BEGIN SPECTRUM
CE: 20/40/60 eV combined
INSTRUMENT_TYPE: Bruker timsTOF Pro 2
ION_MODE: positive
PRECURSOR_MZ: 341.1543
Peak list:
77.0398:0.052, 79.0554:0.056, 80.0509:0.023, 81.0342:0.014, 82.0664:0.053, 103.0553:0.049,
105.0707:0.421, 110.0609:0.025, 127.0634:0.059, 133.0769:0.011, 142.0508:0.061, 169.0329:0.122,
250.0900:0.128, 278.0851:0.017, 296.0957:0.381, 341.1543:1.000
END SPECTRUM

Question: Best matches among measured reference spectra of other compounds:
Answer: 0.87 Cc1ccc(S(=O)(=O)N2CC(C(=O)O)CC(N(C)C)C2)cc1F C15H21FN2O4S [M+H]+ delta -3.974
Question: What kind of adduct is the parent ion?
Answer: [M+H]+
Question: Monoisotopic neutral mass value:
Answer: 340.1457
Question: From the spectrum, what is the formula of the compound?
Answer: C16H24N2O4S
Question: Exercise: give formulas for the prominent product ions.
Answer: 296.0957 C14H18NO4S+, 250.0900 C13H16NO2S+, 169.0329 C8H9O2S+, 127.0634 C6H9NO2+, 105.0707 C8H9+, 82.0664 C5H8N+, 79.0554 C6H7+, 77.0398 C6H5+
Question: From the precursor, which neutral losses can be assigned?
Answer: C2H7N (dimethylamine or ethylamine) to 296.0957
Question: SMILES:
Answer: Cc1ccc(S(=O)(=O)N2CC(C(=O)O)CC(N(C)C)C2)cc1C
Question: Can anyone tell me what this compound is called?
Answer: 5-(dimethylamino)-1-(3,4-dimethylbenzenesulfonyl)piperidine-3-carboxylic acid
